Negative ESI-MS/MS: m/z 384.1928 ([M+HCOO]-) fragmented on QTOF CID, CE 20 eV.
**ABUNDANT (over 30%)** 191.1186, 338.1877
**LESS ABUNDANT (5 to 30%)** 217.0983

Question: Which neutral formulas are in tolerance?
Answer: C20H25N3O2 (-0.2 ppm), C13H25N9S (-2.3 ppm), C13H22FN9O (+4.3 ppm); 27 CHNOPSFCl formulas within 10 ppm
Question: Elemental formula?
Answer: C20H25N3O2
Question: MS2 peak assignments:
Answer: 338.1877 C20H24N3O2-, 217.0983 C12H13N2O2-, 191.1186 C11H15N2O-
Question: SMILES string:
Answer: Cc1ccc(CNC(=O)NCC(=O)NCCCc2ccccc2)cc1
